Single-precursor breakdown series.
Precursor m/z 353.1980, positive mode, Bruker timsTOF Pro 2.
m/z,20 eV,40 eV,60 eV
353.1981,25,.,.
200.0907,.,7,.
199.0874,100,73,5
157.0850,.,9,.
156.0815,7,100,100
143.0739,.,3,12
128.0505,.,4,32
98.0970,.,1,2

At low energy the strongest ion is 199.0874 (C12H11N2O+), but at high energy 156.0815 (C11H10N+) outgrows it.
Adduct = [M+H]+
Formula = C20H24N4O2
Smiles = c1cccc2ccc(CCNC(=O)N3CC(=O)NC4CCCCC43)nc12
